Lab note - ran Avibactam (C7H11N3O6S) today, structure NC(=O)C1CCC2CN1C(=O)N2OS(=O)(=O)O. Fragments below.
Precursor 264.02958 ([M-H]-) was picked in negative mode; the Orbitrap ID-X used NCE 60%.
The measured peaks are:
<mz_values>41.99808 79.95681 95.95171 96.95957</mz_values>
<intensity_values>4 80 100 13</intensity_values>
